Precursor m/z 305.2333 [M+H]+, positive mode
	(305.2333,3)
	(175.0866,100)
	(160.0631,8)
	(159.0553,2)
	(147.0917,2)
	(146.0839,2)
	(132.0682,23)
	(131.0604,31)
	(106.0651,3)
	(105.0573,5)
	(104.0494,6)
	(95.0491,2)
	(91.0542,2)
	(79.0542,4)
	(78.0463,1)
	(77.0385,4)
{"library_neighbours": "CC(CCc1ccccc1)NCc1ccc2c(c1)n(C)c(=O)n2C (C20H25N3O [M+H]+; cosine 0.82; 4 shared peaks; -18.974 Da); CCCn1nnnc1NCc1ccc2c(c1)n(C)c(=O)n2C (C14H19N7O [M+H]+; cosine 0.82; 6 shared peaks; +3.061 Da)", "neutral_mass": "304.2263", "formula": "C17H28N4O", "class": "Organoheterocyclic compounds / Benzimidazoles", "smiles": "CCN(CC)CCCNCc1ccc2c(c1)n(C)c(=O)n2C", "instrument": "Orbitrap ID-X, MSn scans merged into one pseudo-MS2", "collision_energy": "merged NCE 20/30/40/60"}
